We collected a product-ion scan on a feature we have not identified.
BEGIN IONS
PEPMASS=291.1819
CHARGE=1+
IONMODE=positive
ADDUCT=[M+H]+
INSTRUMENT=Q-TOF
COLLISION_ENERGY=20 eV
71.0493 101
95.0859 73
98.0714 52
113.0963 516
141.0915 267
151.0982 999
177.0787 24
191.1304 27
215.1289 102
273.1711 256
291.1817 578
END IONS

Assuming [M+H]+, subtracting the adduct gives 291.1819 - 1.0073 = 290.1746 Da for the neutral.
Formula: C15H22N4O2, +1.2 ppm, RDBE 7 (one of 11 candidates at 10 ppm).
Formulas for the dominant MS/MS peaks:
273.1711 C15H21N4O+, loss of water (H2O)
215.1289 C12H15N4+, loss of C3H8O2
151.0982 C7H11N4+, loss of C8H12O2
141.0915 C8H13O2+, loss of C7H10N4
113.0963 C7H13O+, loss of C8H10N4O
98.0714 C4H8N3+, loss of C11H15NO2
95.0859 C7H11+, loss of C8H12N4O2
71.0493 C4H7O+, loss of C11H16N4O
The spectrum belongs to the C15H22N4O2 compound CCC1OCCCC1C(=O)Nc1cc(C)n(CCC#N)n1.
WARNING: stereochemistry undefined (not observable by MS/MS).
